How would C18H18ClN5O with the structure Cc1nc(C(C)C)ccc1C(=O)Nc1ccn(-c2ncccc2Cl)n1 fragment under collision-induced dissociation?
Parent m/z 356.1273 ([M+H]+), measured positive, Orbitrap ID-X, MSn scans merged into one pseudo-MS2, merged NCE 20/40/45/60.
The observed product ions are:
strong (>30%): 162.091 136.112 134.096 120.081 119.073 107.085 91.054 65.039
